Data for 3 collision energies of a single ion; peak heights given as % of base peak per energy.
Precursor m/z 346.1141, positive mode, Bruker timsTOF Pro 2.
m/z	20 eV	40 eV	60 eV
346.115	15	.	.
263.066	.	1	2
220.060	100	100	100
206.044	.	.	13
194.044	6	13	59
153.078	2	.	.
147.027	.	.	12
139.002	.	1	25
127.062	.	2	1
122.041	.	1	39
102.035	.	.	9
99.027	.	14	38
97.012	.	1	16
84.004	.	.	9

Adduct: [M+H]+. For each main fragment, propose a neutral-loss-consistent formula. 220.060 C12H11FNS+, 206.044 C11H9FNS+, 194.044 C10H9FNS+. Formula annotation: C16H16FN5OS. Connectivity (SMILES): Cc1nc(-c2ccccc2F)sc1C(C)NC(=O)Cn1cncn1. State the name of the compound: N-{1-[2-(2-fluorophenyl)-4-methyl-1,3-thiazol-5-yl]ethyl}-2-(1H-1,2,4-triazol-1-yl)acetamide.
